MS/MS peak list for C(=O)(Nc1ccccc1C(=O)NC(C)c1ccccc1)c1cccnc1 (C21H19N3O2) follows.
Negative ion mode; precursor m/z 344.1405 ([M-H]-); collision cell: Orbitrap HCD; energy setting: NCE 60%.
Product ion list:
41.998 : 53 | 66.034 : 5 | 78.034 : 10 | 92.050 : 11 | 118.029 : 27 | 122.024 : 20 | 145.040 : 9 | 161.035 : 100 | 167.061 : 9 | 169.076 : 11 | 170.060 : 7 | 195.056 : 71 | 197.071 : 40 | 222.066 : 22 | 225.103 : 8 | 265.097 : 9
